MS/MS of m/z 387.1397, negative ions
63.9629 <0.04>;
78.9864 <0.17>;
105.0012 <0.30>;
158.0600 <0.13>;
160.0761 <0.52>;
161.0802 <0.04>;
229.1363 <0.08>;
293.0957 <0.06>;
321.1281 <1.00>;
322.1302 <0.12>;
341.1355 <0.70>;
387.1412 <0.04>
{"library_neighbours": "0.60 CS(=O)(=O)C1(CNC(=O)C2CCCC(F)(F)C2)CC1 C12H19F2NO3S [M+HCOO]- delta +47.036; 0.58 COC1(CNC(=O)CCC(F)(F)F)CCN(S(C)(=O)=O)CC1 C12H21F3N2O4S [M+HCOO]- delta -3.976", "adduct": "[M+HCOO]-", "formula": "C16H23FN2O3S", "fragments": "341.1355 C16H22FN2O3S-, 321.1281 C16H21N2O3S-, 293.0957 C14H17N2O3S-, 160.0761 C10H10NO-, 158.0600 C10H8NO-, 105.0012 C3H5O2S-, 78.9864 CH3O2S-, 63.9629 O2S-", "name": "N-[2-(1,1-dioxo-1lambda6-thiomorpholin-4-yl)ethyl]-3-(2-fluorophenyl)-2-methylpropanamide", "smiles": "CC(Cc1ccccc1F)C(=O)NCCN1CCS(=O)(=O)CC1", "instrument": "Bruker timsTOF Pro 2", "collision_energy": "stepped 20/40/60 eV", "ccs": "186.8"}
